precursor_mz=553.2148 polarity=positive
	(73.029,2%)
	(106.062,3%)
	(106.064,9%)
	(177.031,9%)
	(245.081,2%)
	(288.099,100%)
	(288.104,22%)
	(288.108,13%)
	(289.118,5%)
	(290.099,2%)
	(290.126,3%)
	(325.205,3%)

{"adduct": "[2M+Na]+", "formula": "C14H16FNO3", "groups": "carboxylic acid, amide, benzene ring, piperidine, aryl fluoride", "smiles": "O=C(O)C1CCCCN1C(=O)Cc1ccc(F)cc1", "instrument": "Bruker timsTOF Pro 2", "collision_energy": "stepped 20/40/60 eV", "ccs": "214.8"}
